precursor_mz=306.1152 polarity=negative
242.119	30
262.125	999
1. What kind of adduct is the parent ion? [M-H]-
2. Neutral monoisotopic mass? 307.1220
3. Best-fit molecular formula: C16H18FNO4
4. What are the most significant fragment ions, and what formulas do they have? 262.125 C15H17FNO2-
5. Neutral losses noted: CO2 (carbon dioxide) to 262.125
6. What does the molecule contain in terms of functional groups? carboxylic acid; amide; benzene ring; aryl fluoride
7. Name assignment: 6-fluoro-2-(oxane-4-carbonyl)-1,2,3,4-tetrahydroisoquinoline-7-carboxylic acid
8. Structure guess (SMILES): O=C(O)c1cc2c(cc1F)CCN(C(=O)C1CCOCC1)C2
9. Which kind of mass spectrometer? Bruker timsTOF Pro 2
10. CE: 20 eV
11. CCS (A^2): 181.8
